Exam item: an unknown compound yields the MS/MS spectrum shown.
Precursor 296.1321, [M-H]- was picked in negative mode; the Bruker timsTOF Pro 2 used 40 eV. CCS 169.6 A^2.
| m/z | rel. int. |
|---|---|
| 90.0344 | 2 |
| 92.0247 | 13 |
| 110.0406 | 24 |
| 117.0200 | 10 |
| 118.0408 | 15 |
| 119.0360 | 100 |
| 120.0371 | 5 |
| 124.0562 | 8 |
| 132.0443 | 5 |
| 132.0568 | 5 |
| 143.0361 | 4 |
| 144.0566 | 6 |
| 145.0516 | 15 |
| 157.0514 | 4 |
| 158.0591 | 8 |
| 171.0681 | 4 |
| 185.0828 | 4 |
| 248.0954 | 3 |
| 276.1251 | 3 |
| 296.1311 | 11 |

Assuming [M-H]-, subtracting the adduct gives 296.1321 + 1.0073 = 297.1394 Da for the neutral.
Mass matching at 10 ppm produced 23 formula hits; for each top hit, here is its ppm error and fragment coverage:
C16H16FN5 +1.4 ppm, 100%
C13H17F2N5O -2.5 ppm, 100%
C15H21ClFN3 -4.8 ppm, 37%
C11H19N7OS +7.4 ppm, 86%
C13H20FN5S -10.0 ppm, 99%
Rather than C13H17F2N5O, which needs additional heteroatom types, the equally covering C16H16FN5 is selected (+1.4 ppm, RDBE 11).
Fragment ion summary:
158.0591 C8H6N4-, loss of C8H9FN
145.0516 C7H5N4-, loss of C9H10FN
119.0360 C5H3N4-, loss of C11H12FN
118.0408 C6H4N3-, loss of C10H11FN2
117.0200 C5HN4-, loss of C11H14FN
110.0406 C6H5FN-, loss of C10H10N4
92.0247 C4H2N3-, loss of C12H13FN2
Bond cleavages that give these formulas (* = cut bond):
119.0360 *Nc1cnc(C#N)cn1
117.0200 *Nc1cnc(C#N)cn1
110.0406 *N(*)c1ccccc1F
92.0247 *Nc1cnc(*)cn1
The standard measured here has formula C16H16FN5 and structure N#Cc1cnc(NC2CCCN(c3ccccc3F)C2)cn1.
